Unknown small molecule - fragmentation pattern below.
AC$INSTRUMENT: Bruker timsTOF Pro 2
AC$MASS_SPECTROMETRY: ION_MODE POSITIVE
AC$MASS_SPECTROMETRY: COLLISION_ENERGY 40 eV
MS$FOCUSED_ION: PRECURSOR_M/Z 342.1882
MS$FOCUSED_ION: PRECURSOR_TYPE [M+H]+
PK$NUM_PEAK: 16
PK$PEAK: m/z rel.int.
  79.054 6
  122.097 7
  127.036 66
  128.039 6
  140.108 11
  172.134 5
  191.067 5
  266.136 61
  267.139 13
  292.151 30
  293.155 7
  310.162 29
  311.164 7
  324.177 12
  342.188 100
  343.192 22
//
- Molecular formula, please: C18H25F2NO3
- Please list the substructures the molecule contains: alcohol; methoxy; tertiary amine; benzene ring; piperidine; pyrrolidine; aryl fluoride
- SMILES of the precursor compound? COCC(O)CN1C2CCC1CC(O)(Cc1ccc(F)cc1F)C2
